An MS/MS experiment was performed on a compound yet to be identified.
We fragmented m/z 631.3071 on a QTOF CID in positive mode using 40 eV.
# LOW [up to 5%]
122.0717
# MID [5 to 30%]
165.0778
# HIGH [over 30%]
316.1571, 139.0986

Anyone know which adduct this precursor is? [2M+H]+. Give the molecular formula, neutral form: C16H18FN5O. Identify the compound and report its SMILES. C1(NC(=O)NCc2nnc3n2CCC3)(c2cccc(F)c2)CC1.
